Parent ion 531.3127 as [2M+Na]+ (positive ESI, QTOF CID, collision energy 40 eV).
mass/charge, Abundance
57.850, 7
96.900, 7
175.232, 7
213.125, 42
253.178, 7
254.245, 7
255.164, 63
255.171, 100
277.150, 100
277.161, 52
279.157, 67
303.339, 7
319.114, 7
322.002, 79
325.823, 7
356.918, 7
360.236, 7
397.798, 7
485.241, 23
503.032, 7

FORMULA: C13H22N2O3
SMILES: CC(C)N1CC(C(=O)NCC2CCCO2)CC1=O
